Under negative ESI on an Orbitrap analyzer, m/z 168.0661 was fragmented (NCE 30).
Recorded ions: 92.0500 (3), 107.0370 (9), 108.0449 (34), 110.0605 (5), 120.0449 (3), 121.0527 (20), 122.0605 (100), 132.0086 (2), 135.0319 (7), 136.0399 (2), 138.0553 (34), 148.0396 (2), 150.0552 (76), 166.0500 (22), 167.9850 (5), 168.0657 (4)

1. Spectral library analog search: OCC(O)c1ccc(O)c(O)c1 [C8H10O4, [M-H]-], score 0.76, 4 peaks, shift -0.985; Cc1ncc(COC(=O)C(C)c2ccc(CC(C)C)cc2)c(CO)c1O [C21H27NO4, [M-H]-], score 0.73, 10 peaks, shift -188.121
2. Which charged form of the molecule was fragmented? [M-H]-
3. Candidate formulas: C6H13F2NS (-1.8 ppm), C8H11NO3 (-3.1 ppm)
4. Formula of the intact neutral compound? C8H11NO3
5. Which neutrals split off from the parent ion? H2O (water) to 150.0552; CH2O (formaldehyde) to 138.0553
6. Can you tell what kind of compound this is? Organoheterocyclic compounds > Pyridines and derivatives > Pyridoxines
7. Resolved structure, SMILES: Cc1ncc(CO)c(CO)c1O
8. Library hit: pyridoxine
9. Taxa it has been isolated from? Homo sapiens, Escherichia coli
